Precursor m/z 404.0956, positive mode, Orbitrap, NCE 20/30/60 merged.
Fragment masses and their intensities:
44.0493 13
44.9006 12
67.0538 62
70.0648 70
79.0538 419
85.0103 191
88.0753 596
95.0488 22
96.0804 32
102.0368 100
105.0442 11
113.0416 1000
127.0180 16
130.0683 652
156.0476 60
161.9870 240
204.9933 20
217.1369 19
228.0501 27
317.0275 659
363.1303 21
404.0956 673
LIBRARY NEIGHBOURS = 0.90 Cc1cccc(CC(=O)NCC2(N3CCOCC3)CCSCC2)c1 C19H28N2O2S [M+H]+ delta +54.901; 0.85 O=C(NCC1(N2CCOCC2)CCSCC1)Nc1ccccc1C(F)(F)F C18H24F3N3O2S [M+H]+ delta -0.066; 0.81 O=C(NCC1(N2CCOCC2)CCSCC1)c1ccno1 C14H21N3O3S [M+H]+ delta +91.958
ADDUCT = [M+H]+
CANDIDATE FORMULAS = C17H23Cl2N3O2S (-1.2 ppm), C9H22F4N5O2PS2 (-1.3 ppm), C20H18FNO5S (-1.6 ppm); 98 CHNOPSFCl formulas within 5 ppm
FORMULA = C17H23Cl2N3O2S
FRAGMENTS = 317.0275 C13H15Cl2N2OS+; 161.9870 C6H6Cl2N+; 156.0476 C7H10NOS+; 130.0683 C6H12NS+; 113.0416 C6H9S+; 88.0753 C4H10NO+; 85.0103 C4H5S+; 70.0648 C4H8N+
RDBE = 7
SMILES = C(NC(=O)Nc1ccc(Cl)c(Cl)c1)C1(N2CCOCC2)CCSCC1
